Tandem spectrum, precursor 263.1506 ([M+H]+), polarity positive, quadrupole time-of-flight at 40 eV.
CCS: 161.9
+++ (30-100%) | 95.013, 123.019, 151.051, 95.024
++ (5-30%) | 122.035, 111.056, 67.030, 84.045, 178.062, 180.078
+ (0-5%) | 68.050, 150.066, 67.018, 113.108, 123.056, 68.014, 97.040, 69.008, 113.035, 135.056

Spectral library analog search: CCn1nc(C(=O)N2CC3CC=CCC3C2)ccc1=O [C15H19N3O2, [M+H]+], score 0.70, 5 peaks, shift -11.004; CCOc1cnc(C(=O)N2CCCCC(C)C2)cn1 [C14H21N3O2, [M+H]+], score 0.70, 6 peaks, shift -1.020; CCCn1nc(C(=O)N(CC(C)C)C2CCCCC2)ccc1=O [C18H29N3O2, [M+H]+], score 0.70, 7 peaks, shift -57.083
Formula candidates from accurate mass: C13H18N4O2 (+1.3 ppm), C13H26OS2 (+3.1 ppm), C8H19ClN8 (+4.6 ppm), C11H23N2O3P (-5.0 ppm), C12H22O6 (+6.4 ppm); 8 CHNOPSFCl formulas within 10 ppm
Q: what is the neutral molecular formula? C13H18N4O2
Compound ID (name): N-(2-cyano-2-methylethyl)-N,1-diethyl-6-oxo-1,6-dihydropyridazine-3-carboxamide
Annotated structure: CCN(CC(C)C#N)C(=O)c1ccc(=O)n(CC)n1
